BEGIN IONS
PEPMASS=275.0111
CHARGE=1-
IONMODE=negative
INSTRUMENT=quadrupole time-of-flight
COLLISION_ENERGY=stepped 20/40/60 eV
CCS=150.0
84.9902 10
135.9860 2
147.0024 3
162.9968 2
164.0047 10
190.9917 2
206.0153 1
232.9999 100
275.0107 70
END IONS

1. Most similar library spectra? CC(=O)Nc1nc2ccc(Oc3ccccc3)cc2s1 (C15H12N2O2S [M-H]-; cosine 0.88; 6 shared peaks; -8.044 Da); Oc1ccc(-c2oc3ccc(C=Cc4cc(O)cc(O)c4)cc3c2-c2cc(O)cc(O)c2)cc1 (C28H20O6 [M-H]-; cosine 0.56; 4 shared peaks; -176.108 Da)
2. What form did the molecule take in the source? [M-H]-
3. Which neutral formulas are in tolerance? C10H7F3N2O2S (+1.2 ppm), C14H9ClO4 (-2.0 ppm), C8H9F4O4P (+3.3 ppm), C10H10F2N2OS2 (-6.8 ppm); 53 CHNOPSFCl formulas within 10 ppm
4. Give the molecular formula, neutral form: C10H7F3N2O2S
5. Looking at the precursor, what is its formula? C10H6F3N2O2S-
6. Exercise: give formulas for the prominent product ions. 232.9999 C8H4F3N2OS-; 164.0047 C7H4N2OS-; 84.9902 CF3O-
7. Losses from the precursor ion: C2H2O (ketene) to 232.9999
8. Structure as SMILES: CC(=O)Nc1nc2ccc(OC(F)(F)F)cc2s1
